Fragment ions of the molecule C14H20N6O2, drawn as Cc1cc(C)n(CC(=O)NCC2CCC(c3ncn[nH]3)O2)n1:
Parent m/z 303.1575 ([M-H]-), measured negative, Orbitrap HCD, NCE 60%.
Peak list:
|mz|rel. int. [%]|label|
|---:|---:|---:|
|41.0141|4||
|41.9981|4|CNO-|
|68.0249|8|C2H2N3-|
|82.0406|3|C3H4N3-|
|96.0198|3|C3H2N3O-|
|108.0563|100|C5H6N3-|
|167.0932|25|C7H11N4O-|
